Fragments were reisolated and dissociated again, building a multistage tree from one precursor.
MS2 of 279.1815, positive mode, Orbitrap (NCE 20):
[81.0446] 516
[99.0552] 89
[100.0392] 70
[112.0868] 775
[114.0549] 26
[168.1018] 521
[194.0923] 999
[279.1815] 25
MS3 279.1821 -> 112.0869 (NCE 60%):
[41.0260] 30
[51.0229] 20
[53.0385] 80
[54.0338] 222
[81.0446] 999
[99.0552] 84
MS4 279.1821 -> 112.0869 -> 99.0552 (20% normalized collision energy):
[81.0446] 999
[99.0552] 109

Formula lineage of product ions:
C14H23N4O2+ -(C9H13NO2)-> C5H10N3+
ADDUCT: [M+H]+
FORMULA: C14H22N4O2
SMILES: CN(Cc1ccn[nH]1)C(=O)CCC(=O)NC1CCCC1
